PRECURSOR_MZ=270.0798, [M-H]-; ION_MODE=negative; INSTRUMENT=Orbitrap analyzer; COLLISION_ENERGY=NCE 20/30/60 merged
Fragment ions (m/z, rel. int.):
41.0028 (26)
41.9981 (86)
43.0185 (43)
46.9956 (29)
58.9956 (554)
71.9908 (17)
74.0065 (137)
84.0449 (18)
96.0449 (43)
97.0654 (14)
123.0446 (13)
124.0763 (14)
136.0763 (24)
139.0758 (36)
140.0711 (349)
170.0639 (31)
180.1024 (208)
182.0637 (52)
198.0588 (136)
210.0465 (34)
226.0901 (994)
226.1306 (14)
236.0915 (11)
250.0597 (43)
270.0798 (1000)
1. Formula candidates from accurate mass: C9H15F2NO6 (+1.2 ppm), C15H14ClN3 (-2.0 ppm), C13H18FNS2 (+2.2 ppm), C12H17NO4S (-2.8 ppm); 9 CHNOPSFCl formulas within 5 ppm
2. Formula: C12H17NO4S
3. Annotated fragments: 226.0901 C11H16NO2S-; 180.1024 C10H14NO2-; 140.0711 C7H10NO2-; 74.0065 C2H4NS-; 58.9956 C2H3S-
4. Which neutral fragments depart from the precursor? CO2 (carbon dioxide) to 226.0901
5. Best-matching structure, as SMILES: C1CC2OC1CC2C(=O)NC1CSC(C(=O)O)C1
